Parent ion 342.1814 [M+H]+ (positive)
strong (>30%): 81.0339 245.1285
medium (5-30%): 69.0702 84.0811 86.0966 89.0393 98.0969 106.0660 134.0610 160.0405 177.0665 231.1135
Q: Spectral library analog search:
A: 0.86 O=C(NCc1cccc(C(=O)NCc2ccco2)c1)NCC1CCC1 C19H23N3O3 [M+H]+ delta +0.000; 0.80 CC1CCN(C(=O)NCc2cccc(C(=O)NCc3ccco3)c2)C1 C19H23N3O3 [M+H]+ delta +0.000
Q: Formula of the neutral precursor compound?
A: C19H23N3O3
Q: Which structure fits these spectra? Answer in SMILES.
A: CC1CC(NC(=O)NCc2cccc(C(=O)NCc3ccco3)c2)C1
Q: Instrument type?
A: Bruker timsTOF Pro 2
Q: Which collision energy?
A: stepped 20/40/60 eV
Q: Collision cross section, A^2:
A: 188.9
